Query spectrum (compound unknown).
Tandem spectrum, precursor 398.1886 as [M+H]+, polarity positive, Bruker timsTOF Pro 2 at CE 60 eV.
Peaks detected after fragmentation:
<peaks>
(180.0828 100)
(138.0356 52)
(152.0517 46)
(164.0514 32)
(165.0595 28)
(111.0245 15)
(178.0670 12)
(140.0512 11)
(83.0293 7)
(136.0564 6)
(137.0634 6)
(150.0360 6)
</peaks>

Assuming [M+H]+, subtracting the adduct gives 398.1886 - 1.0073 = 397.1813 Da for the neutral.
Taking C22H24FN3O3 from the 82 candidates at 10 ppm (+2.9 ppm error, RDBE 12).
Candidate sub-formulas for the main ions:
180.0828 C10H11FNO+, loss of C12H14N2O2
178.0670 C10H9FNO+, loss of C12H16N2O2
165.0595 C9H8FNO+, loss of C13H17N2O2
164.0514 C9H7FNO+, loss of C13H18N2O2
152.0517 C8H7FNO+, loss of C14H18N2O2
140.0512 C7H7FNO+, loss of C15H18N2O2
138.0356 C7H5FNO+, loss of C15H20N2O2
111.0245 C6H4FO+, loss of C16H21N3O2
83.0293 C5H4F+, loss of C17H21N3O3
Proposed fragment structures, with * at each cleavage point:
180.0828 *CN1CC(C)Oc2c(F)cccc21
178.0670 *CN1CC(C)Oc2c(F)cccc21
165.0595 *N1CC(C)Oc2c(F)cccc21
164.0514 *N1CC(C)Oc2c(F)cccc21
Record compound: N-cyclopropyl-3-{[2-(8-fluoro-2-methyl-3,4-dihydro-2H-1,4-benzoxazin-4-yl)acetamido]methyl}benzamide [C22H24FN3O3] CC1CN(CC(=O)NCc2cccc(C(=O)NC3CC3)c2)c2cccc(F)c2O1
